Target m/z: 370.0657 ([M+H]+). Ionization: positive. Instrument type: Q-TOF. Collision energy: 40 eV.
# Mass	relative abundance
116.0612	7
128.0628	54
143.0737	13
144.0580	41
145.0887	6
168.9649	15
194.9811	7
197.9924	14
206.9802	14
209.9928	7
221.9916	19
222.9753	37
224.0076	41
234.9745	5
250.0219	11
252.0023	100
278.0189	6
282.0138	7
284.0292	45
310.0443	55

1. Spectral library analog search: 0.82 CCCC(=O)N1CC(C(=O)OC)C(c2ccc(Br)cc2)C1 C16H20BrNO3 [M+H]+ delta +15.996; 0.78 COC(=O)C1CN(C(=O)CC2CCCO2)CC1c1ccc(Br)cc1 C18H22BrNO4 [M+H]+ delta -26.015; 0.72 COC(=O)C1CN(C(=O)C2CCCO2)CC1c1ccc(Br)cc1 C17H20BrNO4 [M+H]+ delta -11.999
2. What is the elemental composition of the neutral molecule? C16H20BrNO4
3. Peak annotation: 310.0443 C14H17BrNO2+; 284.0292 C12H15BrNO2+; 252.0023 C11H11BrNO+; 224.0076 C10H11BrN+; 128.0628 C10H8+
4. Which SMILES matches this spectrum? N1(C(=O)C(C)OC)CC(C(=O)OC)C(c2ccc(Br)cc2)C1
